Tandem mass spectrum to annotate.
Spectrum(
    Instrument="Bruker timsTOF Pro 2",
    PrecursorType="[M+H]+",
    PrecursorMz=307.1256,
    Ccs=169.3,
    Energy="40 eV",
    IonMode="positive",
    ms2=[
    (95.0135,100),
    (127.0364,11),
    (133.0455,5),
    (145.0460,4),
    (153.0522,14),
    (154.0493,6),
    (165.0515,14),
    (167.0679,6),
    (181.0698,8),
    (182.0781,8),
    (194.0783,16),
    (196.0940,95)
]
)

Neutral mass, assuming [M+H]+: 307.1256 - 1.0073 = 306.1183 Da.
Accurate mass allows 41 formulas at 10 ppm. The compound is C16H16F2N2O2 (+1.1 ppm, 9 rings plus double bonds).
Main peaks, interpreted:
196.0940 C11H12F2N+, loss of C5H5NO2
194.0783 C11H10F2N+, loss of C5H7NO2
165.0515 C10H7F2+, loss of C6H10N2O2
153.0522 C9H7F2+, loss of C7H10N2O2
95.0135 C5H3O2+, loss of C11H14F2N2
Fragment-to-structure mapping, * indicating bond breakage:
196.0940 *C1CCN(C)C1c1ccc(F)c(F)c1
194.0783 *C1CCN(C)C1c1ccc(F)c(F)c1
95.0135 *C(=O)c1ccoc1
The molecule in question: N-[2-(3,4-difluorophenyl)-1-methylpyrrolidin-3-yl]furan-3-carboxamide (C16H16F2N2O2), SMILES CN1CCC(NC(=O)c2ccoc2)C1c1ccc(F)c(F)c1.
